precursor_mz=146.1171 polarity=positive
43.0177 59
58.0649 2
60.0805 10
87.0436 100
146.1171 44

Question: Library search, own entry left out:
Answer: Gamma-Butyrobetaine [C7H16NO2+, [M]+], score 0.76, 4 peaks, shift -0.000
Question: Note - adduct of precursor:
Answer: [M]+
Question: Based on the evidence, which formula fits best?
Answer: C7H16NO2+
Question: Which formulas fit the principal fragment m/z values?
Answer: 87.0436 C4H7O2+; 60.0805 C3H10N+; 43.0177 C2H3O+
Question: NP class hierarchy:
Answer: Fatty acids > Fatty esters
Question: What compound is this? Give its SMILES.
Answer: CC(=O)OCC[N+](C)(C)C
Question: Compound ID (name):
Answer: acetylcholine
Question: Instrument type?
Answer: Orbitrap ID-X
Question: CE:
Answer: NCE 15/20/30/60 merged
